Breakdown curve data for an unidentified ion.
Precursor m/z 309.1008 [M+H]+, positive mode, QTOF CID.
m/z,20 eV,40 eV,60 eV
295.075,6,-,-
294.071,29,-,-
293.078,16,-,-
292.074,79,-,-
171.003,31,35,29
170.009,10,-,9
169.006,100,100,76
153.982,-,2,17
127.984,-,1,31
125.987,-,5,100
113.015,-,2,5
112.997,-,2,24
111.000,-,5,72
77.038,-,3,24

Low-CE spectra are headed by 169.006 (C8H6ClO2+); high-CE spectra are headed by 125.987 (C6H3ClO+).
Candidate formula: C15H17ClN2O3. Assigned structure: COc1cc(Cl)ccc1C(=O)N1C2CCC1(C(N)=O)CC2.
